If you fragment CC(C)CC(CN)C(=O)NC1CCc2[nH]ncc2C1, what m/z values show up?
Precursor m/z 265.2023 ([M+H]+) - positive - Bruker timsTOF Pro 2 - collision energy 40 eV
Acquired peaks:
121.0765:999[C7H9N2+] 138.1030:188[C7H12N3+] 94.0654:88[C6H8N+] 81.0702:29[C6H9+] 104.0503:24[C7H6N+] 77.0397:23[C6H5+]
